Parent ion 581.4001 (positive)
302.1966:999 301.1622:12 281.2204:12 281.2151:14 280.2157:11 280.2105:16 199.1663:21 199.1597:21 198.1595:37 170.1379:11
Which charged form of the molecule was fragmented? [2M+Na]+
Neutral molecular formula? C14H25N5O
Degrees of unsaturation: 5
Molecular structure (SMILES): CC(C)c1nncn1CCNC(=O)C1NCCC1(C)C
MS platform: Bruker timsTOF Pro 2
Energy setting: 20/40/60 eV combined
CCS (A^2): 235.2
